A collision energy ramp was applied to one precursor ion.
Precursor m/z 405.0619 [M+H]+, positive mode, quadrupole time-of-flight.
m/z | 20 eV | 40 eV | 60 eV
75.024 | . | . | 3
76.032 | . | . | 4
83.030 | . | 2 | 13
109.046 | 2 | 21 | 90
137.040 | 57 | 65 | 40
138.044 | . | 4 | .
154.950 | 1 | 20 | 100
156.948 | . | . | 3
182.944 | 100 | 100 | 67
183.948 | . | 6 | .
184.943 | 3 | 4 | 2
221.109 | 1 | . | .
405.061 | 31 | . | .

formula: C19H18BrFN2O2
smiles: Cc1cc(F)cc(C(=O)N2CCN(C(=O)c3ccc(Br)cc3)CC2)c1
